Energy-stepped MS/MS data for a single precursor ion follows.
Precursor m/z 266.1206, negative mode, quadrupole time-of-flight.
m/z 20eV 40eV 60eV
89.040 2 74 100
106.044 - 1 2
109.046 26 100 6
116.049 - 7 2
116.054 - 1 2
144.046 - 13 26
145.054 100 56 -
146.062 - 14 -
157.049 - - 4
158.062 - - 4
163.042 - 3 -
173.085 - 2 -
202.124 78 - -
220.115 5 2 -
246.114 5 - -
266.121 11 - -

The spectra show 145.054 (C9H7NO-) as the strongest signal at low energy, with 89.040 (C7H5-) taking its place at high energy.
Which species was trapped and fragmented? [M-H]-
Give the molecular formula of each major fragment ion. 202.124 C13H16NO-; 145.054 C9H7NO-; 109.046 C7H6F-; 89.040 C7H5-
Determine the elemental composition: C14H18FNO3
Compound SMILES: CCC(C)N(CC(=O)O)C(=O)c1ccc(C)cc1F
